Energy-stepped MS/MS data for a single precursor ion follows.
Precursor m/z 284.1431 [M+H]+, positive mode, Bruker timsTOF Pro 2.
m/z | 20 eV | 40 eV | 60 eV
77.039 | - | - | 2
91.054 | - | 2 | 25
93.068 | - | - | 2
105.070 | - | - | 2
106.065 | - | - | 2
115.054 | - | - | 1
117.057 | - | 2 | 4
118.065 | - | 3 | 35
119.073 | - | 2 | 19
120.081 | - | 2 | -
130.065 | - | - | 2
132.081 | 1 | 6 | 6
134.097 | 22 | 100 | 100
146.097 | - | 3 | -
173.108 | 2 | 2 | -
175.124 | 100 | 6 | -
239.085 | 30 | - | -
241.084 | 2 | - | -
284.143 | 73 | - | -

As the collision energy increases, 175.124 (C11H15N2+) gives way to 134.097 (C9H12N+) as the dominant ion.
1. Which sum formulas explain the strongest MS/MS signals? 239.085 C11H15N2O2S+, 175.124 C11H15N2+, 134.097 C9H12N+, 119.073 C8H9N+, 118.065 C8H8N+, 91.054 C7H7+
2. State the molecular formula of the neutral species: C13H21N3O2S
3. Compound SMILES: Cc1ccccc1N1CCN(S(=O)(=O)N(C)C)CC1
4. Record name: N,N-dimethyl-4-(2-methylphenyl)piperazine-1-sulfonamide
